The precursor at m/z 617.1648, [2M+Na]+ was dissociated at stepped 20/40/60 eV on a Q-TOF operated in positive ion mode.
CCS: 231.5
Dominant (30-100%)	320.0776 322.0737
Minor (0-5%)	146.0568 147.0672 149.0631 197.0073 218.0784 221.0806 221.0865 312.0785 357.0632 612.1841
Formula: C13H16ClN3O3
Fragments: 218.0784 C10H13NNaO3+
Smiles: C12CCC(CC1C(=O)O)N2C(=O)CCn1cc(Cl)cn1
